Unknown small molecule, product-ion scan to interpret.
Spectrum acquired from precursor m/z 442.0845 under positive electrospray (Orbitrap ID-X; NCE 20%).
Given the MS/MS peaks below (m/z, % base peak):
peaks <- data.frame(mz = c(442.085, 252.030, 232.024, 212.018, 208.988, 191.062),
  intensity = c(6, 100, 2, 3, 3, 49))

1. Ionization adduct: [M+H]+
2. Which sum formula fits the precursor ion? C19H16F4N3O3S+
3. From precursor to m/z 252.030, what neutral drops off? C10H7FN2O
4. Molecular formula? C19H15F4N3O3S
5. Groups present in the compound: sulfonamide; benzene ring; trifluoromethyl; aryl fluoride
6. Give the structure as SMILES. O=S(=O)(NCCOc1ccc(-c2ccc(F)cc2)nn1)c1ccccc1C(F)(F)F
